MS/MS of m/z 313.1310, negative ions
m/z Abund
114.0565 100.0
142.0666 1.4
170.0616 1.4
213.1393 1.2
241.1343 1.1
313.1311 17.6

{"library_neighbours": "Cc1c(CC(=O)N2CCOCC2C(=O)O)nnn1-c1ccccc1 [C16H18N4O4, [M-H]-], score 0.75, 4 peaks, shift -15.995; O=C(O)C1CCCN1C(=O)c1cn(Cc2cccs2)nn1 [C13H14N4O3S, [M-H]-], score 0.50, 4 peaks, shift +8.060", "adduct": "[M-H]-", "neutral_mass": "314.1379", "formula": "C16H18N4O3", "smiles": "Cc1c(CC(=O)N(CC(=O)O)C2CC2)nnn1-c1ccccc1", "instrument": "Bruker timsTOF Pro 2", "collision_energy": "20 eV", "ccs": "175.3"}
